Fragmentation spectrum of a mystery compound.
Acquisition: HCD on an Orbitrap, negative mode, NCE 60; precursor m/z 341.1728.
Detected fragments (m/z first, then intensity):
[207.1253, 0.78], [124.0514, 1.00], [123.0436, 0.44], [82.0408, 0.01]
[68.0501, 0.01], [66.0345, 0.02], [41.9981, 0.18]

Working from [M-H]-: M = 341.1728 + 1.0073 = 342.1801 Da.
Neutral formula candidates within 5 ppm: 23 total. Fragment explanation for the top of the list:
C17H22N6O2 -1.0 ppm, 100%
C12H23ClN10 +1.5 ppm, 93%
C11H28Cl2N8 -3.9 ppm, 92%
C14H23FN6O3 -4.4 ppm, 100%
Tied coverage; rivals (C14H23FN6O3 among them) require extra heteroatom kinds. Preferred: C17H22N6O2, -1.0 ppm, RDBE 10.
Fragment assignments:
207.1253 C10H15N4O-, loss of C7H6N2O
124.0514 C5H6N3O-, loss of C12H15N3O
123.0436 C5H5N3O-, loss of C12H16N3O
41.9981 CNO-, loss of C16H21N5O; cyanate
For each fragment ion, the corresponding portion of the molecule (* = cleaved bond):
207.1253 *N1CCC(n2nc(C3CC3)[nH]c2=O)CC1
124.0514 *n1nc(C2CC2)[nH]c1=O
123.0436 *n1nc(C2CC2)[nH]c1=O
This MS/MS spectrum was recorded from O=C(NCc1ccncc1)N1CCC(n2nc(C3CC3)[nH]c2=O)CC1, which has the formula C17H22N6O2.
